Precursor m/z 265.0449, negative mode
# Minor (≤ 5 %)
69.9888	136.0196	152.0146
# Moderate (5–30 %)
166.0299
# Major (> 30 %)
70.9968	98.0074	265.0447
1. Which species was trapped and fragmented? [M-H]-
2. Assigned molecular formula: C12H11FN2O2S
3. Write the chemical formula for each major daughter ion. 98.0074 C4H4NS-
4. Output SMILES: COc1cc(NC(=O)c2scnc2C)ccc1F
5. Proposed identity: N-(4-fluoro-3-methoxyphenyl)-4-methyl-1,3-thiazole-5-carboxamide
6. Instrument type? Bruker timsTOF Pro 2
7. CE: 20/40/60 eV combined
8. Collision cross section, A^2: 158.5
